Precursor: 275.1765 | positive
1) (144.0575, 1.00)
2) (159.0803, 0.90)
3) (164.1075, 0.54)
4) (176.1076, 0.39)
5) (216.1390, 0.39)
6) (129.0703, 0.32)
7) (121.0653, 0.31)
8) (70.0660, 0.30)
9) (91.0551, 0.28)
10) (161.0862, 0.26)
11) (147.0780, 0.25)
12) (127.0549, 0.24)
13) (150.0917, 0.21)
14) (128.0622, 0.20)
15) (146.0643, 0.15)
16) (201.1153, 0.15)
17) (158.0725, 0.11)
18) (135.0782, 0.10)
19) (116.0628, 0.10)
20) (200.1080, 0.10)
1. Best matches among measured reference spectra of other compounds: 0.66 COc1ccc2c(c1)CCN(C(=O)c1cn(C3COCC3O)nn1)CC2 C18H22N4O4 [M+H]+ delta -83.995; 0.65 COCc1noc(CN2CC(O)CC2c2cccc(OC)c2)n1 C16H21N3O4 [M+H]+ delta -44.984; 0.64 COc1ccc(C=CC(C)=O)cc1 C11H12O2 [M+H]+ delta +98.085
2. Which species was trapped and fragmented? [M+H]+
3. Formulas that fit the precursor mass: C16H22N2O2 (+4.0 ppm), C11H23ClN6 (+7.1 ppm), C13H26N2O2S (-8.3 ppm), C11H20F2N6 (-9.2 ppm), C9H19FN8O (+9.6 ppm); 10 CHNOPSFCl formulas within 10 ppm
4. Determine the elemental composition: C16H22N2O2
5. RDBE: 7
6. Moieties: amide; methoxy; tertiary amine; benzene ring; pyrrolidine
7. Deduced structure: COc1cccc(C2C(NC(C)=O)CCN2C2CC2)c1
8. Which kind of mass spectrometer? Bruker timsTOF Pro 2
9. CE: 40 eV
10. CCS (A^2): 165.5
